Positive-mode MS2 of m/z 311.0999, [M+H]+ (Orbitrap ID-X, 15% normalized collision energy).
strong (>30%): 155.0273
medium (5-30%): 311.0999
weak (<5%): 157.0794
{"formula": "C13H18N4OS2", "smiles": "C(=O)(CSc1nccn1C)Nc1nc(C(C)(C)C)cs1"}
